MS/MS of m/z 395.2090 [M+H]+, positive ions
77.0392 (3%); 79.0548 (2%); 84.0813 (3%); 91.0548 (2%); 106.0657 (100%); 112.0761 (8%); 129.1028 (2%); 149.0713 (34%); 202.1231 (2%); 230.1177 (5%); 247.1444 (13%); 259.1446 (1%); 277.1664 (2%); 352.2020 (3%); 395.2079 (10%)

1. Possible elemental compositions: C16H28F2N4O5 (-2.7 ppm), C22H26N4O3 (+3.1 ppm), C17H24F2N8O (-6.1 ppm); 70 CHNOPSFCl formulas within 10 ppm
2. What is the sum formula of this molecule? C22H26N4O3
3. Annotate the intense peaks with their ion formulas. 247.1444 C14H19N2O2+; 230.1177 C14H16NO2+; 149.0713 C8H9N2O+; 112.0761 C6H10NO+; 106.0657 C7H8N+
4. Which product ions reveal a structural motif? 91.0548 = benzyl/tropylium; 84.0813 = tetrahydropyridinium (piperidine type); 77.0392 = phenyl
5. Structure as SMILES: NC(=O)Nc1ccc(CNC(=O)C2CCCN(C(=O)Cc3ccccc3)C2)cc1
6. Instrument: Bruker timsTOF Pro 2
7. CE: 20/40/60 eV combined
8. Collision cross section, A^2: 187.4
